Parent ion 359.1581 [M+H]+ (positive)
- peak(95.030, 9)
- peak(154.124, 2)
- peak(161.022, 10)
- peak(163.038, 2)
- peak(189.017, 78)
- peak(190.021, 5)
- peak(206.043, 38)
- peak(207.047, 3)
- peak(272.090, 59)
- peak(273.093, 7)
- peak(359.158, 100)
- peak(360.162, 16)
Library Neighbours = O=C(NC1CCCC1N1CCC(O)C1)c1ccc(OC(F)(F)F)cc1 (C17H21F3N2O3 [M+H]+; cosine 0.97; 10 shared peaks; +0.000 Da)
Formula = C17H21F3N2O3
Smiles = O=C(NC1CCCC1N1CCC(O)C1)c1cccc(OC(F)(F)F)c1
Instrument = Bruker timsTOF Pro 2
Collision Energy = 20/40/60 eV combined
Ccs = 184.2
